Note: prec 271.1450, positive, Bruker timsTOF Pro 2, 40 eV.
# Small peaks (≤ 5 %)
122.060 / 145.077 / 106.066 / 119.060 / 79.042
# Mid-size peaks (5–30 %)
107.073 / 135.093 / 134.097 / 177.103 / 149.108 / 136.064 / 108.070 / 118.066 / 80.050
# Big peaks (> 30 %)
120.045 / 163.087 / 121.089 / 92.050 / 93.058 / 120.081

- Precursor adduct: [M+H]+
- Anyone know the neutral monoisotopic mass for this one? 270.1368
- What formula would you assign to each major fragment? 163.087 C9H11N2O+; 121.089 C8H11N+; 120.045 C7H6NO+; 93.058 C6H7N+; 92.050 C6H6N+
- What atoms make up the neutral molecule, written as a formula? C16H18N2O2
- Compute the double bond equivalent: 9
- What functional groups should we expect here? amide; benzene ring; pyridine
- Please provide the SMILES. Cc1ncccc1C(=O)NCC(C)Oc1ccccc1
